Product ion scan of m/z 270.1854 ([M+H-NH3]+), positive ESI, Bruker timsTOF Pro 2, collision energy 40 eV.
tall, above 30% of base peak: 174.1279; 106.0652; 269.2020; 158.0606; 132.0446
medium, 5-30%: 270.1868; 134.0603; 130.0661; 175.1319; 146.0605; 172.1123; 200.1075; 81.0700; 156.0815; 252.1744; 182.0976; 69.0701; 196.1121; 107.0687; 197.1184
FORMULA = C18H26N2O
GROUPS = amide; primary amine; benzene ring
SMILES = c1cccc2c1C1(CCCC1)CN2C(=O)CCC(C)(C)N
